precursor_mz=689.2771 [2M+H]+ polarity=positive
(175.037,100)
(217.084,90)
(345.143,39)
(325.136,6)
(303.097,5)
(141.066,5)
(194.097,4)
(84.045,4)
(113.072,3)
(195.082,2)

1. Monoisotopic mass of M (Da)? 344.1348
2. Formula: C16H19F3N2O3
3. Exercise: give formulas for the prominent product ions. 325.136 C16H19F2N2O3+, 217.084 C11H12F3O+, 194.097 C11H13FNO+, 175.037 C8H6F3O+, 141.066 C6H9N2O2+, 84.045 C4H6NO+
4. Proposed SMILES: CC(C)Oc1ccc(CNC(=O)C2CCC(=O)N2)c(C(F)(F)F)c1
5. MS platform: Bruker timsTOF Pro 2
6. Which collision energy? 40 eV
7. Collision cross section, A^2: 246.4
